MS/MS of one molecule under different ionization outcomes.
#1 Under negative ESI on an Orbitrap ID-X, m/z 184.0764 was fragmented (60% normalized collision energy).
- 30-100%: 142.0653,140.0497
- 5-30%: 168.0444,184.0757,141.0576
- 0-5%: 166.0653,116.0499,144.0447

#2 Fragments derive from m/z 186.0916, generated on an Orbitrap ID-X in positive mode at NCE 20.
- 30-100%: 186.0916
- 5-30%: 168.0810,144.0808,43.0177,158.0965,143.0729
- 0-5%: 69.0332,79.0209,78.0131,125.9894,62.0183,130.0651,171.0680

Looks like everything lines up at 185.0837 from 184.0764 as [M-H]-; 185.0843 from 186.0916 as [M+H]+ neutral.
Question: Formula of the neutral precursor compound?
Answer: C12H11NO
Question: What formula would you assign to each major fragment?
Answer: from the [M-H]- precursor, 168.0444 C11H6NO-, 166.0653 C12H8N-, 142.0653 C10H8N-, 141.0576 C10H7N-, 140.0497 C10H6N-
Question: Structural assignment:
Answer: CC(=O)C=Cc1c[nH]c2ccccc12
